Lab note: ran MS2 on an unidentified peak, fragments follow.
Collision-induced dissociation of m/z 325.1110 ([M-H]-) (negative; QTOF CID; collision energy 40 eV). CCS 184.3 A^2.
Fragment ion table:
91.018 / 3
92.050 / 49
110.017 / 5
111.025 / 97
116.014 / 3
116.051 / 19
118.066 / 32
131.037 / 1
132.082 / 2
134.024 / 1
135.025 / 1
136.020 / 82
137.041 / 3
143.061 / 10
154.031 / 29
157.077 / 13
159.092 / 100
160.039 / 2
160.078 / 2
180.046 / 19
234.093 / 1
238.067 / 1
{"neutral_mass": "326.1179", "precursor_ion": "C17H14FN4O2-", "fragments": "157.077 C10H9N2-; 154.031 C7H5FNO2-; 143.061 C9H7N2-; 136.020 C7H3FNO-; 118.066 C8H8N-; 116.051 C8H6N-; 111.025 C6H4FO-; 92.050 C6H6N-", "formula": "C17H15FN4O2", "rdbe": "12", "groups": "amide; phenol; benzene ring; aryl fluoride", "smiles": "c1ccc(-n2cc(C(C)NC(=O)c3ccc(O)cc3F)nn2)cc1"}
